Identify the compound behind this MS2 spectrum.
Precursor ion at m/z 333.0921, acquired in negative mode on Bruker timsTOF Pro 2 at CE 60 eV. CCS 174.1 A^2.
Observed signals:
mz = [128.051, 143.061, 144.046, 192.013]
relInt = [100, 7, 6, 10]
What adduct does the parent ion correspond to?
[M-H]-
Provide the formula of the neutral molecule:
C16H18N2O4S
Ring/double-bond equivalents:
9
Please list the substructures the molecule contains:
carboxylic acid, sulfonamide, benzene ring, pyridine, pyrrolidine
Best-matching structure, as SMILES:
CCC1(C(=O)O)CCN(S(=O)(=O)c2cccc3ncccc23)C1
So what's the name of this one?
3-ethyl-1-(quinoline-5-sulfonyl)pyrrolidine-3-carboxylic acid
